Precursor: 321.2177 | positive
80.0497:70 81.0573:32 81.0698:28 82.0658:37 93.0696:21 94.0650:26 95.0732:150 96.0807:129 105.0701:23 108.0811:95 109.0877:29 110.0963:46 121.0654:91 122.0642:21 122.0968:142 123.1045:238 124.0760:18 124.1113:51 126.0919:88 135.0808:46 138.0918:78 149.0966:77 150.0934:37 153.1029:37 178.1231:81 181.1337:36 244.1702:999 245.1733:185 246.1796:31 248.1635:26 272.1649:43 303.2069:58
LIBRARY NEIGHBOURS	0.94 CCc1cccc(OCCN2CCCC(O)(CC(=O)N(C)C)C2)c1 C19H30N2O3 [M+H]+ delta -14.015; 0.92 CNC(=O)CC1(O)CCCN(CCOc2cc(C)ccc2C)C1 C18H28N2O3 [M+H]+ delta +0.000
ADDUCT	[M+H]+
CANDIDATE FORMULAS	C18H28N2O3 (+1.3 ppm), C17H33ClO3 (-4.4 ppm), C16H25FN6 (-6.4 ppm), C18H28F4 (-7.2 ppm), C15H32N2O3S (-9.2 ppm); 16 CHNOPSFCl formulas within 10 ppm
FORMULA	C18H28N2O3
FRAGMENTS	244.1702 C16H22NO+, 126.0919 C7H12NO+, 123.1045 C8H13N+, 122.0968 C8H12N+, 121.0654 C8H9O+, 108.0811 C7H10N+, 96.0807 C6H10N+, 95.0732 C6H9N+
RDBE	6
SMILES	CCc1cccc(OCCN2CCCC(O)(CC(=O)NC)C2)c1
INSTRUMENT	Bruker timsTOF Pro 2
COLLISION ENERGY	40 eV
CCS	180.9
